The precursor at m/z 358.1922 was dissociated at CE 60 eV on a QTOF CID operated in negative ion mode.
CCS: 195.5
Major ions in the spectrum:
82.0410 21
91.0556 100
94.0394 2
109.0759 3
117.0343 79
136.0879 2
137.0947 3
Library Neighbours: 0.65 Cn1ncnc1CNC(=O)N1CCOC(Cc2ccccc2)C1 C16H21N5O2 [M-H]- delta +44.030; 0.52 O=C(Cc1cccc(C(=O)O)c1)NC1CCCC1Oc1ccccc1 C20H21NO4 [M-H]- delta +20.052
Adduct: [M-H]-
Candidate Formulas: C15H26F5N3O (-0.4 ppm), C23H25N3O (-0.8 ppm), C17H30ClF4N (-2.3 ppm), C12H27F2N5O5 (+4.0 ppm); 37 CHNOPSFCl formulas within 10 ppm
Formula: C23H25N3O
Precursor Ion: C23H24N3O-
Smiles: O=C(Nc1ccnn1CC1CC1)C(CCc1ccccc1)c1ccccc1
Name: N-[1-(cyclopropylmethyl)-1H-pyrazol-5-yl]-2,4-diphenylbutanamide
